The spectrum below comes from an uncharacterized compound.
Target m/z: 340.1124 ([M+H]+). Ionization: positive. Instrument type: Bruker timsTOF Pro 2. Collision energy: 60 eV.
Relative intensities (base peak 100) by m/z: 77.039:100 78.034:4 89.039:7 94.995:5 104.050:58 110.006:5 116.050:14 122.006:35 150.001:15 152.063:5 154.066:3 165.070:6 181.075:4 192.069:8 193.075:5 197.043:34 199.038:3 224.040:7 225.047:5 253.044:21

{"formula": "C18H17N3O2S", "name": "4-[1-phenyl-3-(thiophen-2-yl)-1H-pyrazole-4-carbonyl]morpholine", "smiles": "O=C(c1cn(-c2ccccc2)nc1-c1cccs1)N1CCOCC1"}
